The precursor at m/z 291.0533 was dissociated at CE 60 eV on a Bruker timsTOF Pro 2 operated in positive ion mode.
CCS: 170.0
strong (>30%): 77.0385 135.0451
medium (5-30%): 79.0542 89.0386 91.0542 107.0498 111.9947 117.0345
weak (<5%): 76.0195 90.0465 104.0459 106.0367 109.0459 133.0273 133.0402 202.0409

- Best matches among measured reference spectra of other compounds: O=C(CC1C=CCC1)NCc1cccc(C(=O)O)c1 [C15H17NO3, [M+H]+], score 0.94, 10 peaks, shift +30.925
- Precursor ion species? [M+H]+
- Based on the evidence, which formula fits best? C14H11ClN2O3
- Major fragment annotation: 135.0451 C8H7O2+; 117.0345 C8H5O+; 111.9947 C5H3ClN+; 107.0498 C7H7O+; 91.0542 C7H7+; 89.0386 C7H5+; 79.0542 C6H7+; 77.0385 C6H5+
- From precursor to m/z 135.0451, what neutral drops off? C6H5ClN2O
- Which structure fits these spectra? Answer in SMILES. O=C(O)c1cccc(CNC(=O)c2ccc(Cl)cn2)c1
